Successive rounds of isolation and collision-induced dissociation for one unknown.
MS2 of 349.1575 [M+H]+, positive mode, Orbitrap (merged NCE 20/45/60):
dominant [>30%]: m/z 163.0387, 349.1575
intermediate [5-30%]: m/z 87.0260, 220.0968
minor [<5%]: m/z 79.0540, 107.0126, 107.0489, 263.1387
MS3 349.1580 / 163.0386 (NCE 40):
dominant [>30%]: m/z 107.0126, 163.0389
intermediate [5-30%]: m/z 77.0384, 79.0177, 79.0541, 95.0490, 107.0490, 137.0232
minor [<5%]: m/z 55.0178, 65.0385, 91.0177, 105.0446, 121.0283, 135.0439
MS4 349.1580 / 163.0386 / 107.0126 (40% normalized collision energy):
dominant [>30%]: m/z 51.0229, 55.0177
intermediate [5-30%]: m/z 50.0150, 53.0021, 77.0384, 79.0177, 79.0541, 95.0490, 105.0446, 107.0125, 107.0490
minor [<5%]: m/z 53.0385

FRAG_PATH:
C18H25N2O3S+, minus C9H18N2S gives C9H7O3+, minus C3H4O gives C6H3O2+
1. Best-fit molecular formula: C18H24N2O3S
2. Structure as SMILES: O=C(c1cccc2c1OCCO2)N1CCCN(C2CCSC2)CC1
